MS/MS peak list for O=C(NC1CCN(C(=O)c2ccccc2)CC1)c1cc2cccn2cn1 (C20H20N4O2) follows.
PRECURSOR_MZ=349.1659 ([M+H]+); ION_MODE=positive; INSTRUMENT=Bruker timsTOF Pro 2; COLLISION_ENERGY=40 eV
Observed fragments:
+++, above 30% of base peak: 105.034 [C7H5O+], 117.045 [C7H5N2+], 145.040 [C8H5N2O+] | ++, 5-30%: 77.039 [C6H5+] | +, below 5%: 188.108 [C12H14NO+]
